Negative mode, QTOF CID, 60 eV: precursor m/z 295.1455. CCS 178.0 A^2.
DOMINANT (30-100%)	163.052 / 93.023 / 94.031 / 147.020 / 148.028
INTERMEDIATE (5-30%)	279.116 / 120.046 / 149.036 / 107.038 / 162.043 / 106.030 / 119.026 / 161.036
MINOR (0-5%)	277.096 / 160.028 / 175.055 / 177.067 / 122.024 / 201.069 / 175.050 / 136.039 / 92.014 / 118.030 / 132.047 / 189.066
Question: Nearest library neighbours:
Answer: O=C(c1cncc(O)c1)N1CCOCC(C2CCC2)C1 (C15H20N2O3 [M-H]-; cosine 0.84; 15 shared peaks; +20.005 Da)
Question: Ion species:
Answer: [M-H]-
Question: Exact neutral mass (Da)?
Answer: 296.1525
Question: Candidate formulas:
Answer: C18H20N2O2 (+1.0 ppm), C12H26Cl2N4 (-2.3 ppm), C13H20F4N2O (+5.4 ppm), C11H25N2O5P (+9.0 ppm); 24 CHNOPSFCl formulas within 10 ppm
Question: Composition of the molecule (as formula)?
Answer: C18H20N2O2
Question: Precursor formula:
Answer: C18H19N2O2-
Question: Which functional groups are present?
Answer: amide, benzene ring, pyridine, piperidine
Question: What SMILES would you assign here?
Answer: CC1(c2ccccc2)CCCN(C(=O)c2cncc(O)c2)C1
